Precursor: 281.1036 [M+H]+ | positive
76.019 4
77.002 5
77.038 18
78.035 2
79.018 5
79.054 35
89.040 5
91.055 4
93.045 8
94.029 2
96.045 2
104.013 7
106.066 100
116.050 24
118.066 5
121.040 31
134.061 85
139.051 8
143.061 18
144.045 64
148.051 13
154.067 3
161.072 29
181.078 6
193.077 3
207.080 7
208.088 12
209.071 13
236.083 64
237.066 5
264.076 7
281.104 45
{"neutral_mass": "280.0960", "candidate_formulas": "C8H17F4N2O2P (-0.2 ppm), C15H12N4O2 (+1.1 ppm), C12H16ClF3N2 (+3.3 ppm), C7H16F4N4OS (-6.3 ppm), C8H17N4O5P (+9.5 ppm); 30 CHNOPSFCl formulas within 10 ppm", "formula": "C15H12N4O2", "fragments": "236.083 C14H10N3O+; 144.045 C9H6NO+; 121.040 C6H5N2O+", "smiles": "c1c(Oc2ncnc3c(C)cccc23)cncc1C(N)=O", "instrument": "Bruker timsTOF Pro 2", "collision_energy": "40 eV", "ccs": "169.0"}
